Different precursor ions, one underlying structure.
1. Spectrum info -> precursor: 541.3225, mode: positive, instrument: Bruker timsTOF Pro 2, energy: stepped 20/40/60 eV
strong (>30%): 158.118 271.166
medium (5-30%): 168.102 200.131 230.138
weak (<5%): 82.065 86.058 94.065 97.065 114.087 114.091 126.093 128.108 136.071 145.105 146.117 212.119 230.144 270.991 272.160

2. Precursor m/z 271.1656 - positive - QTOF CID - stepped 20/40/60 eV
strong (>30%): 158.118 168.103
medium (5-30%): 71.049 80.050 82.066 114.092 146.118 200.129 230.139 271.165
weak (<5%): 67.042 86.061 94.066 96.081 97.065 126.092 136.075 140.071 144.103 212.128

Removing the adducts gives 270.1576 from 541.3225 as [2M+H]+, 270.1583 from 271.1656 as [M+H]+.
Q: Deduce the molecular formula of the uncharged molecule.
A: C13H22N2O4
Q: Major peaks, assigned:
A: from the [2M+H]+ precursor, 271.166 C13H23N2O4+; 168.102 C9H14NO2+; 158.118 C8H16NO2+; 114.091 C6H12NO+; 94.065 C6H8N+
Q: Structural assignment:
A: COCC1CC(OC)CN1C(=O)C1CN(C(C)=O)C1
